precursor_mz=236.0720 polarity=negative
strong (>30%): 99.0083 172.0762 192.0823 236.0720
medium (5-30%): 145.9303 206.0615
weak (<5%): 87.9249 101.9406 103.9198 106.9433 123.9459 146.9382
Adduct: [M-H]-
Formula: C12H12FNO3
Fragments: 206.0615 C11H9FNO2-, 192.0823 C11H11FNO-, 172.0762 C11H10NO-, 99.0083 C4H3O3-
Groups: carboxylic acid, lactam, benzene ring, aryl fluoride
Smiles: Cc1ccc(N2CC(C(=O)O)CC2=O)c(F)c1
Instrument: Orbitrap ID-X
Collision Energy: NCE 20
